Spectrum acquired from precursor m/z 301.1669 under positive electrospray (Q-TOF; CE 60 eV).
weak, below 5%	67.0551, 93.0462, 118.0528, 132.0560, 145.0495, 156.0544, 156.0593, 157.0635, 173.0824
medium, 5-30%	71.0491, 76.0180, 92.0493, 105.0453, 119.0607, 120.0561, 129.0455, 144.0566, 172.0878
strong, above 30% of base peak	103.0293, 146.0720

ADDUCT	[M+H]+
PRECURSOR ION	C16H21N4O2+
FRAGMENTS	172.0878 C10H10N3+, 146.0720 C8H8N3+, 144.0566 C8H6N3+, 120.0561 C6H6N3+, 119.0607 C7H7N2+, 103.0293 C6H3N2+, 76.0180 C5H2N+, 71.0491 C4H7O+
FORMULA	C16H20N4O2
RDBE	9
SMILES	C1COC(CC(=O)N2CCN(c3cc(C#N)ccn3)CC2)C1
